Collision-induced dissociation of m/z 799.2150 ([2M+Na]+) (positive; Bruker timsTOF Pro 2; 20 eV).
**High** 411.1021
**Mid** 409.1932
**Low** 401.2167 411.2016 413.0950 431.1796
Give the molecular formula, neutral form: C16H24N2O5S2. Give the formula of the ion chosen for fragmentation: C32H48N4NaO10S4+.
